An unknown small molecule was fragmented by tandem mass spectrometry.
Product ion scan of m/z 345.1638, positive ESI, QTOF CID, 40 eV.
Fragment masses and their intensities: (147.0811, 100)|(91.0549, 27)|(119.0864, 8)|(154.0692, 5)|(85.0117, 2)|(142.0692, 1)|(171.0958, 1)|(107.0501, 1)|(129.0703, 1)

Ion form [M+H]+; neutral M computed as 345.1638 - 1.0073 = 344.1565.
Accurate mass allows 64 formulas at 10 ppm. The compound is C19H24N2O2S (+2.0 ppm, 9 rings plus double bonds).
Interpretation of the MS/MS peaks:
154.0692 C8H12NS+, loss of C11H13NO2
147.0811 C10H11O+, loss of C9H14N2OS
119.0864 C9H11+, loss of C10H14N2O2S
91.0549 C7H7+, loss of C12H18N2O2S
Suggested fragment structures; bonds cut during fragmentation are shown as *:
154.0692 *CCc1csc(C(C)C)n1
147.0811 *C1(C)CCOc2ccccc21
What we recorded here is 4-methyl-N-{2-[2-(propan-2-yl)-1,3-thiazol-4-yl]ethyl}-3,4-dihydro-2H-1-benzopyran-4-carboxamide, with formula C19H24N2O2S and SMILES CC(C)c1nc(CCNC(=O)C2(C)CCOc3ccccc32)cs1.
